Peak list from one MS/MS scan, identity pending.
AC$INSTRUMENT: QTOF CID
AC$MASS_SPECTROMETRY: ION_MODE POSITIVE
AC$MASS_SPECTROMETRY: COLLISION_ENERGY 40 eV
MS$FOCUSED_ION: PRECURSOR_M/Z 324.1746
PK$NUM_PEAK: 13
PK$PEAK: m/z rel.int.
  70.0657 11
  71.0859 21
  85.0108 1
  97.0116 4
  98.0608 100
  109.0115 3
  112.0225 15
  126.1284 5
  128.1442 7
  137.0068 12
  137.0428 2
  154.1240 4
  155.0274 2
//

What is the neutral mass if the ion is [M+H]+? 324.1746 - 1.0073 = 323.1673 Da.
Considering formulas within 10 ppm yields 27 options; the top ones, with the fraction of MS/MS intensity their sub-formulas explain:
C13H26FN3O3S -1.8 ppm, 90%
C16H25N3O2S +1.8 ppm, 99%
C14H30NO3PS -3.3 ppm, 90%
C13H23F2N3O4 +5.1 ppm, 81%
C9H22FN9OS +6.6 ppm, 94%
Scoring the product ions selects C16H25N3O2S (mass error +1.8 ppm, RDBE 6).
Fragment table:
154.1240 C9H16NO+, loss of C7H10N2OS
137.0068 C7H5OS+, loss of C9H21N3O
128.1442 C8H18N+, loss of C8H8N2O2S
126.1284 C8H16N+, loss of C8H10N2O2S
112.0225 C5H6NS+, loss of C11H20N2O2
98.0608 C5H8NO+, loss of C11H18N2OS
97.0116 C5H5S+, loss of C11H21N3O2
71.0859 C5H11+, loss of C11H15N3O2S
70.0657 C4H8N+, loss of C12H18N2O2S
Record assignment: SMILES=CC(C)CCN(C(=O)CC(NC(N)=O)c1cccs1)C1CC1; formula=C16H25N3O2S
